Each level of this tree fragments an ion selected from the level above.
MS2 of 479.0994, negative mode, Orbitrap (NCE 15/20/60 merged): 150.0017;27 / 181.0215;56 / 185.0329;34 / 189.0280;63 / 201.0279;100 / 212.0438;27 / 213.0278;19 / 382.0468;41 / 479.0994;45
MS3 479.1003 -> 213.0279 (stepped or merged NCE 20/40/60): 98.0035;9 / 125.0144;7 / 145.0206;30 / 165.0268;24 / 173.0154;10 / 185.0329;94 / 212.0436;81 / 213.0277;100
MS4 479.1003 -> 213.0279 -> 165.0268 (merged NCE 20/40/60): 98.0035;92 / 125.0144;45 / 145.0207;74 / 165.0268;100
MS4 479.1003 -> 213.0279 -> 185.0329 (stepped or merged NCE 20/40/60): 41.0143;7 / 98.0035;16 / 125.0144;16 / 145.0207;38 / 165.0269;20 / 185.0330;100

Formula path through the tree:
C21H18F3N4O4S- -(C12H14N2O3S)-> C9H4F3N2O- -(CHFO)-> C8H3F2N2-
C21H18F3N4O4S- -(C12H14N2O3S)-> C9H4F3N2O- -(CO)-> C8H4F3N2-
Adduct	[M-H]-
Formula	C21H19F3N4O4S
Smiles	Cc1cc(CSc2ccccc2C(=O)NCCNc2ccc(C(F)(F)F)cc2[N+](=O)[O-])on1
